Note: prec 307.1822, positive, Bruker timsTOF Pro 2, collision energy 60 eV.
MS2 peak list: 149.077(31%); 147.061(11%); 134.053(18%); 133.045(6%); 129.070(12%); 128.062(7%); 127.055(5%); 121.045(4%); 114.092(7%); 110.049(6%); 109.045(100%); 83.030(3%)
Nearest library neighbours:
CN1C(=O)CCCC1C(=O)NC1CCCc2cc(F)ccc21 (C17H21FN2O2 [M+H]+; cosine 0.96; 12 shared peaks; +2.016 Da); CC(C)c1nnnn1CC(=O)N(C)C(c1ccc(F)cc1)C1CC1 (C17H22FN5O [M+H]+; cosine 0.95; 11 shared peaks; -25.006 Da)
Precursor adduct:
[M+H]+
Formula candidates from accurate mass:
C17H23FN2O2 (+1.9 ppm), C17H26N2OS (-5.4 ppm), C14H27FN2O2S (-9.2 ppm); 18 CHNOPSFCl formulas within 10 ppm
Formula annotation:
C17H23FN2O2
Give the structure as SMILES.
CNC(=O)CCCCC(=O)N1CCCC1c1cccc(F)c1
